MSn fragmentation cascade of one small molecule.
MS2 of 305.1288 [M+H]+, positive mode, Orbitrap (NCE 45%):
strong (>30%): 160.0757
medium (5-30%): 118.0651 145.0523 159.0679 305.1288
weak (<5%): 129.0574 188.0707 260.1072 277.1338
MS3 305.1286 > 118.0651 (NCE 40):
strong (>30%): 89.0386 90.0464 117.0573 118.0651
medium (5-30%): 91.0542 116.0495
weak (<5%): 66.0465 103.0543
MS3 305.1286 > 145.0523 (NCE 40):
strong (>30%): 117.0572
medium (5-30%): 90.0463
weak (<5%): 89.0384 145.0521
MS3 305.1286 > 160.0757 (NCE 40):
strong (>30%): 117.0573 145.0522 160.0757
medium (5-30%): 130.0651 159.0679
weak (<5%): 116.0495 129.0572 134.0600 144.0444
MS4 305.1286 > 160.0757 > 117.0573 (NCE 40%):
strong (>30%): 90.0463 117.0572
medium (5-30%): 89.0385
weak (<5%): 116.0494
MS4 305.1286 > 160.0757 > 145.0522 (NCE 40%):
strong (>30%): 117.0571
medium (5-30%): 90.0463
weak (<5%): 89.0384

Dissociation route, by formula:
C19H17N2O2+ -(C11H9NO2)-> C8H8N+
C19H17N2O2+ -(C10H10NO)-> C9H7NO+
C19H17N2O2+ -(C9H7NO)-> C10H10NO+ -(C2H3O)-> C8H7N+
C19H17N2O2+ -(C9H7NO)-> C10H10NO+ -(CH3)-> C9H7NO+
Formula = C19H16N2O2
Smiles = COc1ccc2nccc(C(=O)N3Cc4ccccc4C3)c2c1
